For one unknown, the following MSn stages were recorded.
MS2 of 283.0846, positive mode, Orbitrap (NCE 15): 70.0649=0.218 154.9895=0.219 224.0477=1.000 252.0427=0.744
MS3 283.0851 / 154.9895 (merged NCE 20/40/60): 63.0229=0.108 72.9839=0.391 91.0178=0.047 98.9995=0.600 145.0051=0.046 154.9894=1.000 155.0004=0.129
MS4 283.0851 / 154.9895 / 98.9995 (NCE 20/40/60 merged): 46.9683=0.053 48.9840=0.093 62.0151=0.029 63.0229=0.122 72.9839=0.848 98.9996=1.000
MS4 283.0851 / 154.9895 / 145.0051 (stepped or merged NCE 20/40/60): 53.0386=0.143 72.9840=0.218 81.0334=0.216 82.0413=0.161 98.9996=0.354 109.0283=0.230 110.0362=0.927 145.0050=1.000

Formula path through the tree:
C13H16ClN2O3+, minus C6H12N2O gives C7H4ClO2+, minus C2O2 gives C5H4Cl+
Q: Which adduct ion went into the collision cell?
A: [M+H]+
Q: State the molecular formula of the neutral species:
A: C13H15ClN2O3
Q: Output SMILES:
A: CNC(=O)C1CCCN1C(=O)c1ccc(O)c(Cl)c1
